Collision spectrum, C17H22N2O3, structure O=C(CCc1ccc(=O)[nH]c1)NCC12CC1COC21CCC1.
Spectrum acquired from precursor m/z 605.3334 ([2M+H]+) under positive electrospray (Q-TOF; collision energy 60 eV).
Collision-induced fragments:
high (above 30% of base peak): 108.0447 119.0864 136.1127 150.0556 167.0831 | mid (5-30%): 79.0538 93.0712 104.0514 107.0853 108.0830 109.1016 121.0889 124.1111 154.1224 273.1588 303.1702
CCS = 232.9
